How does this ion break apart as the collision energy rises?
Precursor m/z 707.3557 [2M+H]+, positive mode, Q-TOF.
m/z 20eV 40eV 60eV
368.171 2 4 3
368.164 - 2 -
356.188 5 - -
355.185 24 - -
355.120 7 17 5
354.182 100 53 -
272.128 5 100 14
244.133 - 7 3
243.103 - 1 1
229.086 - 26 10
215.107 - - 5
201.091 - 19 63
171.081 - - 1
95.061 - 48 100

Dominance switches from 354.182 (C20H24N3O3+) to 95.061 (C5H7N2+) across the collision energy range.
Formula: C20H23N3O3
Smiles: CN(Cc1cnn(C)c1)C(=O)COc1ccc2oc3c(c2c1)CCCC3
